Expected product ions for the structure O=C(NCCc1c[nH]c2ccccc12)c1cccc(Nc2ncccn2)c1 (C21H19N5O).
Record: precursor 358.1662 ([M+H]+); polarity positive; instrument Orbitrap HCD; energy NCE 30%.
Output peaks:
1) [144.081,396] = C10H10N+
2) [170.071,57] = C10H8N3+
3) [198.066,1000] = C11H8N3O+
